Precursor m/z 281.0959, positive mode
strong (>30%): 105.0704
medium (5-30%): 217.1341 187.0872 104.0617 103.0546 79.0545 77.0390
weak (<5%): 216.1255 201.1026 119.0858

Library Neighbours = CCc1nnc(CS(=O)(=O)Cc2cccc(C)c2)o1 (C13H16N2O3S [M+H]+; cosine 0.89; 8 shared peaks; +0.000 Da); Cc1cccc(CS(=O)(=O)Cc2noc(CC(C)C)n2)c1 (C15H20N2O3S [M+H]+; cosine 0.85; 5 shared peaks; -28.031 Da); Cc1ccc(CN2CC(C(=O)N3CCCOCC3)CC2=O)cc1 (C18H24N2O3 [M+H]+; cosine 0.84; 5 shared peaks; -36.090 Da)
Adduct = [M+H]+
Neutral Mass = 280.0882
Formula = C13H16N2O3S
Fragments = 105.0704 C8H9+, 104.0617 C8H8+, 103.0546 C8H7+, 79.0545 C6H7+, 77.0390 C6H5+
Smiles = O=S(=O)(Cc1nnc(CC)o1)Cc1ccccc1C
Instrument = Bruker timsTOF Pro 2
Collision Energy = stepped 20/40/60 eV
Ccs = 156.7
